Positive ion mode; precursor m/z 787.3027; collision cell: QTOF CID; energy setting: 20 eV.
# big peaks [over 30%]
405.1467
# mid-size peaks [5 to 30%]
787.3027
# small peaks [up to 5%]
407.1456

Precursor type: [2M+Na]+. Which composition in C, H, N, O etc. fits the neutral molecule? C18H26N2O5S.
